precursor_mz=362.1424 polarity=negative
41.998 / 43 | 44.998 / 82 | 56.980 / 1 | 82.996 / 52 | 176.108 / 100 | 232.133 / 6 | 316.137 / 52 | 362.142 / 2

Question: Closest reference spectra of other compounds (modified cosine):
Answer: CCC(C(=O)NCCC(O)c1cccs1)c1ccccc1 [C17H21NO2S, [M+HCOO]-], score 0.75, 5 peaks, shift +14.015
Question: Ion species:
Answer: [M+HCOO]-
Question: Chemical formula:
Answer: C18H23NO2S
Question: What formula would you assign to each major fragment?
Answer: 316.137 C18H22NO2S-, 176.108 C11H14NO-, 82.996 C4H3S-
Question: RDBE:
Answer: 8
Question: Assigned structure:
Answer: CC(C)(C)c1ccc(C(=O)NCCC(O)c2cccs2)cc1
Question: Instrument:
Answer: Orbitrap ID-X, MSn scans merged into one pseudo-MS2
Question: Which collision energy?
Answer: NCE 15/20/40/60 merged
